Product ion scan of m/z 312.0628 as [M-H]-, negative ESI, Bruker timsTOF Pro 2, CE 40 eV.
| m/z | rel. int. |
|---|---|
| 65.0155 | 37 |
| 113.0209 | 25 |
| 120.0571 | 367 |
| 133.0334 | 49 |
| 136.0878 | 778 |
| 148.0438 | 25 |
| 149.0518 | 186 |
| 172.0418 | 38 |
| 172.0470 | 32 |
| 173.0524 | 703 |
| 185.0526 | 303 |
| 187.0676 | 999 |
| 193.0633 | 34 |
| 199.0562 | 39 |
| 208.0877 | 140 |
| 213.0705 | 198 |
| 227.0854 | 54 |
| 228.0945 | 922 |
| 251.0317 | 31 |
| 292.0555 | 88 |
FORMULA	C13H13F2N3O2S
FRAGMENTS	292.0555 C13H11FN3O2S-; 251.0317 C11H8FN2O2S-; 136.0878 C7H10N3-; 120.0571 C6H6N3-
SMILES	CCc1cc(NS(=O)(=O)c2ccc(F)cc2F)nc(C)n1
NAME	N-(6-ethyl-2-methylpyrimidin-4-yl)-2,4-difluorobenzene-1-sulfonamide
